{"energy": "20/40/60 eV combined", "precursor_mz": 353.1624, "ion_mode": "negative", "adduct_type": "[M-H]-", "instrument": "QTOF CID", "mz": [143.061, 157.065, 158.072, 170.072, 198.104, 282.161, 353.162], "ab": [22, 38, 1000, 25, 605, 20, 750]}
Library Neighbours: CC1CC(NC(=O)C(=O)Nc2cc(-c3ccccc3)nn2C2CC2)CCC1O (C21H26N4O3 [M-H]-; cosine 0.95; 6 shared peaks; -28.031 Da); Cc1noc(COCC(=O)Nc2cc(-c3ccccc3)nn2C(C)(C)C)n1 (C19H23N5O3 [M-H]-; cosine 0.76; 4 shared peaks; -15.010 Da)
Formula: C19H22N4O3
Smiles: O=C(Nc1cc(-c2ccccc2)nn1C1CC1)C(=O)NC1CC(CO)C1
Name: N'-(1-cyclopropyl-3-phenyl-1H-pyrazol-5-yl)-N-[(1r,3r)-3-(hydroxymethyl)cyclobutyl]ethanediamide
